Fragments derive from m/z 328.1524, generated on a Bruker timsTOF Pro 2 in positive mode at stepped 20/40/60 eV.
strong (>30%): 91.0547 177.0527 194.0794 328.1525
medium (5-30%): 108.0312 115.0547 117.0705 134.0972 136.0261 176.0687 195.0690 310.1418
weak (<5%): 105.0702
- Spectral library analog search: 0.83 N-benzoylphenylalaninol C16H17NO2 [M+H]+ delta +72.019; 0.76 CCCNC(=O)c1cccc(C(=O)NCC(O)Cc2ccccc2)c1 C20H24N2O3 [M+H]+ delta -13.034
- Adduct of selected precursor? [M+H]+
- Write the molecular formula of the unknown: C15H17N7O2
- Calculated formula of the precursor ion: C15H18N7O2+
- Annotated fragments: 194.0794 C6H8N7O+, 177.0527 C6H5N6O+, 134.0972 C9H12N+, 117.0705 C9H9+, 91.0547 C7H7+
- Which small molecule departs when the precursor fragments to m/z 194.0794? C9H10O
- Detected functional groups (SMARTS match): amide; alcohol; benzene ring
- Compound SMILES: Cc1nc(C(=O)NC(CO)Cc2ccccc2)nn1-c1nnc[nH]1
